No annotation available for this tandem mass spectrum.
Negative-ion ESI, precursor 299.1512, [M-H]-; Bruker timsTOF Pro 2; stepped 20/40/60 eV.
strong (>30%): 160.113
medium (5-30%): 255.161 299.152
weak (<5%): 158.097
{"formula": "C16H20N4O2", "smiles": "CC1CCCN(Cc2cn(CC(=O)O)nn2)c2ccccc21"}
